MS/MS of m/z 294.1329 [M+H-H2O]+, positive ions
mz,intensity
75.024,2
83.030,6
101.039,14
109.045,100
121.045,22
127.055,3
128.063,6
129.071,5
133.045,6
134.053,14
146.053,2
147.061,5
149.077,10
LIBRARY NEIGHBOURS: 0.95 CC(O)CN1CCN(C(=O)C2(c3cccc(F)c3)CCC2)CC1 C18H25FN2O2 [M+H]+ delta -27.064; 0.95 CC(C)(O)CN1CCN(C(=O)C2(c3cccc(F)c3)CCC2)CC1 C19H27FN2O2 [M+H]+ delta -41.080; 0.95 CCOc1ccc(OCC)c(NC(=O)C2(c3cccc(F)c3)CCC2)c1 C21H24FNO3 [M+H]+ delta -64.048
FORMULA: C16H22FNO2S
DIAGNOSTIC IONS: 109.045 = fluorobenzyl
SMILES: CSCC(C)(O)CNC(=O)C1(c2cccc(F)c2)CCC1
INSTRUMENT: Bruker timsTOF Pro 2
COLLISION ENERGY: 60 eV
